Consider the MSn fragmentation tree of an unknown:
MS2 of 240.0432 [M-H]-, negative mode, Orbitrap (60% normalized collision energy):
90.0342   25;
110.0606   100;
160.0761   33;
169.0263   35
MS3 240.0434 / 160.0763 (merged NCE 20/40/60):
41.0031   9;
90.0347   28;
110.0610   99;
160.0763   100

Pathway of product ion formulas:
C11H11ClNO3-, minus CHClO2 gives C10H10NO-
- Suggest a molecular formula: C11H12ClNO3
- Structure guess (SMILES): CC(C)C(=O)Nc1ccc(Cl)c(C(=O)O)c1
- What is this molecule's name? 2-chloro-5-(2-methylpropanamido)benzoic acid
